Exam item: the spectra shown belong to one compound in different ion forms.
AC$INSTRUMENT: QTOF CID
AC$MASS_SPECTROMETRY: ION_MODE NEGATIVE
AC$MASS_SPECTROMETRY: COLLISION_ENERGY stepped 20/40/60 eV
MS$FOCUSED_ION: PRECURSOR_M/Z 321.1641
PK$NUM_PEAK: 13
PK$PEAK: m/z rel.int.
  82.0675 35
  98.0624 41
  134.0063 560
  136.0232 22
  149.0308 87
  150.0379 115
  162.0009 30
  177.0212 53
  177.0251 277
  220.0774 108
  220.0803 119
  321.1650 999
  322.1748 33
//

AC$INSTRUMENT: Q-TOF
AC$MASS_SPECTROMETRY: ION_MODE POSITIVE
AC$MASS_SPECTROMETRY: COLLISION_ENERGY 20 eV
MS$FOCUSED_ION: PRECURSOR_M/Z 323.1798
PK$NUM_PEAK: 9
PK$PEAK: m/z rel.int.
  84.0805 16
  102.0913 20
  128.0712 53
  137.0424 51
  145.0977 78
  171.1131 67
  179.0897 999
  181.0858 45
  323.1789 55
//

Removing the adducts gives 322.1714 from 321.1641 as [M-H]-, 322.1725 from 323.1798 as [M+H]+.
Formula	C17H26N2O2S
Fragments	from the [M-H]- precursor, 220.0803 C12H14NOS-; 177.0251 C9H7NOS-; 150.0379 C8H8NS-; 149.0308 C8H7NS-; 98.0624 C5H8NO-
Smiles	CC(C)Sc1ccc(C(C)NC(=O)N2CCCC(O)C2)cc1
